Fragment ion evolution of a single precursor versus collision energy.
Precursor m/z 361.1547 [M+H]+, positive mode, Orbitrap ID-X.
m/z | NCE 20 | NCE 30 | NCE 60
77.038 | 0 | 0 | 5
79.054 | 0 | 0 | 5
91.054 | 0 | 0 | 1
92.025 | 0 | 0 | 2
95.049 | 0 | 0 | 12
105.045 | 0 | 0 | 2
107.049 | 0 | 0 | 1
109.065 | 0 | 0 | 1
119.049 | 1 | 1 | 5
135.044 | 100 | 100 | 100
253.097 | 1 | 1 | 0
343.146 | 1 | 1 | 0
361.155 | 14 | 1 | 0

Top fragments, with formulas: 135.044 C8H7O2+, 95.049 C6H7O+. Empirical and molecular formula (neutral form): C22H20N2O3. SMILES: COc1ccccc1C(=O)Nc1cccc(NC(=O)c2cccc(C)c2)c1.
